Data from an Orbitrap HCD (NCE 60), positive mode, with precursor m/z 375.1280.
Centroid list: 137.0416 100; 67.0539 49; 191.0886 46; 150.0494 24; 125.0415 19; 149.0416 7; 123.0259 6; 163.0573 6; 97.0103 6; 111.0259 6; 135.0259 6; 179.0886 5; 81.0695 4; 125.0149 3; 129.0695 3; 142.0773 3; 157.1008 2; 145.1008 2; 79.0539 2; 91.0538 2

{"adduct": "[M+H-H2O]+", "fragments": "191.0886 C12H15S+; 163.0573 C10H11S+; 150.0494 C9H10S+; 149.0416 C9H9S+; 137.0416 C8H9S+; 125.0415 C7H9S+; 123.0259 C7H7S+; 67.0539 C5H7+", "formula": "C20H25ClN2O2S", "smiles": "C1CCCC1(CNC(=O)NCc1ccc(Cl)cc1)c1ccc(C(C)O)s1"}
